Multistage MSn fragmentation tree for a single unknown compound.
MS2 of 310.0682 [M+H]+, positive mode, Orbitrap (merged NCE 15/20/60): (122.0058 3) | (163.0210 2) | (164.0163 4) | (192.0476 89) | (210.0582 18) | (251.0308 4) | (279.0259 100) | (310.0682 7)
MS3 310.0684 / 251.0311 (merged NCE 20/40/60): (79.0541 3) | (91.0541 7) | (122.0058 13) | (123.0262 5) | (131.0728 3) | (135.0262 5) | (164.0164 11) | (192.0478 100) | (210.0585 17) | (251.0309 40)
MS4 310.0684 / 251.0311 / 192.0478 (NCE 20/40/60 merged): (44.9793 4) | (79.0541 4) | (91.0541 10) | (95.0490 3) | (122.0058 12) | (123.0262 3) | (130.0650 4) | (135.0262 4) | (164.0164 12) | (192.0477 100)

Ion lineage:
C13H16N3O2S2+, minus C2H5NO gives C11H11N2OS2+, minus CHNS gives C10H10NOS+
Give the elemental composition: C13H15N3O2S2. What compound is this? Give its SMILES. CNC(=O)CSc1nc2sc3c(c2c(=O)[nH]1)CCCC3.
